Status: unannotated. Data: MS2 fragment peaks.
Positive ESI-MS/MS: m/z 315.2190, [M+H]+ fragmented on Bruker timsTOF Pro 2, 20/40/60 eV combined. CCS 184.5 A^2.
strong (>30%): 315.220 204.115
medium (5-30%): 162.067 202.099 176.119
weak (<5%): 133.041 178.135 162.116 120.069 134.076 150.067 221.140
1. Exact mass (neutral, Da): 314.2107
2. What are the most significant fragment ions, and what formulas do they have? 204.115 C11H14N3O+, 202.099 C11H12N3O+, 176.119 C10H14N3+, 162.067 C8H8N3O+, 133.041 C7H5N2O+
3. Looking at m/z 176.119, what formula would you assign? C10H14N3+
4. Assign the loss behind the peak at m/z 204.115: C7H13N
5. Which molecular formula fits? C18H26N4O
6. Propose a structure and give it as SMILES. C(=O)(NCc1ccnc(N2CCCC2)c1)NC(C1CC1)C1CC1
